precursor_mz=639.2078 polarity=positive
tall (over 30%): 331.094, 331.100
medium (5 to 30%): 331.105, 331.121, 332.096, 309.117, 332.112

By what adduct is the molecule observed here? [2M+Na]+. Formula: C14H14F2N4O2. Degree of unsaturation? 9. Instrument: Bruker timsTOF Pro 2. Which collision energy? stepped 20/40 eV. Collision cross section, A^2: 236.4.
